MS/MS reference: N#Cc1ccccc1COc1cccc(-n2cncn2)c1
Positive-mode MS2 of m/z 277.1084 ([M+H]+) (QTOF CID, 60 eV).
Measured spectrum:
63.023	5
64.031	3
78.034	5
79.042	100
89.039	9
92.026	10
105.045	7
106.053	18
116.050	8
132.056	7
133.064	18
152.062	2
161.058	4
